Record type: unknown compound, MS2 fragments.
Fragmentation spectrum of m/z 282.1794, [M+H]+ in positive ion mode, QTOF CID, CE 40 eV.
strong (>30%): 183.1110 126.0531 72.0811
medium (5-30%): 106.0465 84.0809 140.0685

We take [M+H]+, so the intact neutral weighs 282.1794 - 1.0073 = 281.1721 Da.
Candidate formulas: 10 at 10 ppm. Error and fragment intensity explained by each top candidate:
C12H22F3N3O +2.2 ppm, 100%
C10H19N9O +3.1 ppm, 94%
C15H21F2N3 +6.3 ppm, 34%
Fragment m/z 106.0465 (C4H6F2N+) is derivable from C12H22F3N3O only; C10H19N9O lacks the atoms for it.
Given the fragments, C12H22F3N3O is the most plausible formula (+2.2 ppm; RDBE 2).
Diagnostic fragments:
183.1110 C7H14F3N2+, loss of C5H9NO
126.0531 C4H7F3N+, loss of C8H16N2O
106.0465 C4H6F2N+, loss of C8H17FN2O
84.0809 C5H10N+, loss of C7H13F3N2O
72.0811 C4H10N+, loss of C8H13F3N2O
Structural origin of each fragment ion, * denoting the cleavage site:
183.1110 *N1CCN(CC(F)(F)F)C(C)C1
72.0811 *C(N)CCC
Annotated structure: 2-amino-1-[3-methyl-4-(2,2,2-trifluoroethyl)piperazin-1-yl]pentan-1-one (C12H22F3N3O), CCCC(N)C(=O)N1CCN(CC(F)(F)F)C(C)C1
